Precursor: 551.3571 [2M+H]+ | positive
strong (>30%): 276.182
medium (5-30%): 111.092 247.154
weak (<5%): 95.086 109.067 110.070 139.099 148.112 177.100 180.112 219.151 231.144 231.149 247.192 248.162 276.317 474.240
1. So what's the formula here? C14H21N5O
2. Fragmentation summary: 276.182 C14H22N5O+; 139.099 C6H11N4+; 111.092 C6H11N2+
3. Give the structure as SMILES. O=C(C1NCC12CCCC2)N1CCCn2nncc2C1
4. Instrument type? Bruker timsTOF Pro 2
5. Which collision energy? 40 eV
6. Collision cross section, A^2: 227.2
